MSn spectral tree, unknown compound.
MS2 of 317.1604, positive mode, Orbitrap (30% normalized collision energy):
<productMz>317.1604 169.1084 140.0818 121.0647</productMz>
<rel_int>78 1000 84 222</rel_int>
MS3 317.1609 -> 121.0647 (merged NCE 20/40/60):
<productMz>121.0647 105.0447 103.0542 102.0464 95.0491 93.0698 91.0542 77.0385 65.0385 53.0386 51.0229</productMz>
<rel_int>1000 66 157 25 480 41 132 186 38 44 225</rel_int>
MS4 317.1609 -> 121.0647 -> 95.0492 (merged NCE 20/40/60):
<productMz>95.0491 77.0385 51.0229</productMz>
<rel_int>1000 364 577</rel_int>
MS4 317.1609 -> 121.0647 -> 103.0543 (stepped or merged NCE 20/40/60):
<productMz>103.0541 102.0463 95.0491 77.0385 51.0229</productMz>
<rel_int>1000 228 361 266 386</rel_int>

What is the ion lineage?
C16H21N4O3+ -(C8H12N4O2)-> C8H9O+ -(C2H2)-> C6H7O+
C16H21N4O3+ -(C8H12N4O2)-> C8H9O+ -(H2O)-> C8H7+
ADDUCT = [M+H]+
FORMULA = C16H20N4O3
SMILES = Cc1ccc(CC(=O)N2CCCC(c3n[nH]c(=O)[nH]3)C2)cc1O
